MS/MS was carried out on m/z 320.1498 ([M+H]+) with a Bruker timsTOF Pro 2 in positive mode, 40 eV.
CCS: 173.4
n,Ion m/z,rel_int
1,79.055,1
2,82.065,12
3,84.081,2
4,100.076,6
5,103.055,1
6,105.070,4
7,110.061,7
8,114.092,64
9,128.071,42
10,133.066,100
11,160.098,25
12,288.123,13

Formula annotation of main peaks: 288.123 C16H18NO4+, 160.098 C7H14NO3+, 133.066 C9H9O+, 128.071 C6H10NO2+, 114.092 C6H12NO+, 110.061 C6H8NO+, 100.076 C5H10NO+, 82.065 C5H8N+. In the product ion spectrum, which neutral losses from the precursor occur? CH4O (methanol) to 288.123. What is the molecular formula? C17H21NO5. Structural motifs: carboxylic acid, amide, methoxy, benzene ring, pyrrolidine. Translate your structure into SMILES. COCC1(C(=O)O)CCCN1C(=O)Cc1ccc2c(c1)CCO2.
